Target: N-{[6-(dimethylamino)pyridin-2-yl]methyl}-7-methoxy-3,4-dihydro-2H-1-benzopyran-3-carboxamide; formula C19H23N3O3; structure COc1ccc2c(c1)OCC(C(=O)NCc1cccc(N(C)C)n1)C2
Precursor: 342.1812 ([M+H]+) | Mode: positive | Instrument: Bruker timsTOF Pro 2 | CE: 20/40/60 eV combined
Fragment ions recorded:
77.039	42	C6H5+
94.065	152	C6H8N+
103.055	54	C8H7+
105.070	57	C8H9+
106.065	165	C7H8N+
120.066	54
135.081	105	C9H11O+
135.092	402	C8H11N2+
137.060	169	C8H9O2+
152.119	88	C8H14N3+
163.076	149	C10H11O2+
342.182	999	C19H24N3O3+
CCS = 175.1
